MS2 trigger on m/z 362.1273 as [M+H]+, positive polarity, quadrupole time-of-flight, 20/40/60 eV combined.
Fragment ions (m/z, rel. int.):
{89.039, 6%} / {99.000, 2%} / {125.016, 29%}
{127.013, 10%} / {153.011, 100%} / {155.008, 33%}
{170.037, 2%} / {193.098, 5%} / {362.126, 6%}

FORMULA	C18H20ClN3O3
SMILES	Cc1cccc(C(=O)NC2(c3nc(C4CC4)no3)CCOCC2)c1Cl
